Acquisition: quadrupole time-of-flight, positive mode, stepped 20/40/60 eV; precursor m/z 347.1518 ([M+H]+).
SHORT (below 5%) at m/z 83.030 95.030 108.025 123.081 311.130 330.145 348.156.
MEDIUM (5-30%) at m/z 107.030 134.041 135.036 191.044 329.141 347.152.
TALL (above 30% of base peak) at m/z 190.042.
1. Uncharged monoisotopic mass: 346.1441
2. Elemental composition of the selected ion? C17H20FN4O3+
3. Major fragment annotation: 329.141 C17H18FN4O2+, 190.042 C9H5FN3O+
4. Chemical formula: C17H19FN4O3
5. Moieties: carboxylic acid; amide; benzene ring; piperidine; aryl fluoride
6. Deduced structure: O=C(O)CCC1CCCCN1C(=O)c1cnn(-c2ccc(F)cc2)n1
